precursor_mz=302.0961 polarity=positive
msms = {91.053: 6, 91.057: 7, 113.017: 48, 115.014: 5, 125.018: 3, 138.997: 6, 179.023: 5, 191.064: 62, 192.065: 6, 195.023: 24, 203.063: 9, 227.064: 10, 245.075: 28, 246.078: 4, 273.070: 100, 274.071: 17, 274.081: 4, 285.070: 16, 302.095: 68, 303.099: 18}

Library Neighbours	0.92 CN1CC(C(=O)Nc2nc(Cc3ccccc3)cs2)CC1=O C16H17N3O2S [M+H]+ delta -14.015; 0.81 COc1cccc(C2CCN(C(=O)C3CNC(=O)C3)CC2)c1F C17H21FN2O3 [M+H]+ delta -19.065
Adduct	[M+H]+
Candidate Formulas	C9H14F3N3O5 (+0.9 ppm), C15H15N3O2S (+1.1 ppm), C10H15F4N3OS (+5.4 ppm), C8H12FN9OS (+6.2 ppm), C12H17Cl2N5 (+9.0 ppm); 44 CHNOPSFCl formulas within 10 ppm
Formula	C15H15N3O2S
Fragments	273.070 C14H13N2O2S+; 245.075 C13H13N2OS+; 195.023 C8H7N2O2S+; 191.064 C10H11N2S+; 113.017 C4H5N2S+
Smiles	O=C1CC(C(=O)Nc2nc(Cc3ccccc3)cs2)CN1
Instrument	Bruker timsTOF Pro 2
Collision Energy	20/40/60 eV combined
Ccs	171.5
